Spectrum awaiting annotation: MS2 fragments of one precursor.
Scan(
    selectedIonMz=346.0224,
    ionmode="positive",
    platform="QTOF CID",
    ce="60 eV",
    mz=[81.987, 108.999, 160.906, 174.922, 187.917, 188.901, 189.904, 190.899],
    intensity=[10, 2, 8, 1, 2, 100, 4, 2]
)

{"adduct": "[M+H]+", "formula": "C12H16BrN3O2S", "groups": "amide, urea, pyrrolidine, thiophene, aryl bromide", "smiles": "CCNC(=O)N1CCC(NC(=O)c2cscc2Br)C1"}
